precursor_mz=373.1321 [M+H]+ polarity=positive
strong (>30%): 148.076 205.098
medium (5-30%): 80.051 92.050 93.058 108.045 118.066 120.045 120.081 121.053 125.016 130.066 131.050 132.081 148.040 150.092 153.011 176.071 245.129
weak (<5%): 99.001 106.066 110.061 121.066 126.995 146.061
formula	C20H21ClN2O3
fragments	205.098 C11H13N2O2+; 176.071 C10H10NO2+; 148.076 C9H10NO+; 130.066 C9H8N+; 125.016 C7H6Cl+; 120.045 C7H6NO+; 108.045 C6H6NO+; 93.058 C6H7N+
smiles	O(c1ccccc1Cl)C1CCN(C(=O)C2CCOC2c2cccnc2)C1
instrument	Bruker timsTOF Pro 2
collision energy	60 eV
ccs	181.3
